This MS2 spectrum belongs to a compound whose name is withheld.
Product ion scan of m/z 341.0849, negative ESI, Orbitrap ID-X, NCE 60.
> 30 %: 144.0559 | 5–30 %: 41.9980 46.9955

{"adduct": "[M+Cl]-", "precursor_ion": "C14H18ClN4O2S-", "formula": "C14H18N4O2S", "groups": "amide; alcohol; thioether; pyridine; pyrazole", "smiles": "CSCCC(CO)NC(=O)c1cc(-c2ccccn2)n[nH]1", "name": "N-)1-hydroxy-4-(methylsulfanyl)butan-2-yl(-3-(pyridin-2-yl)-1H-pyrazole-5-carboxamide"}
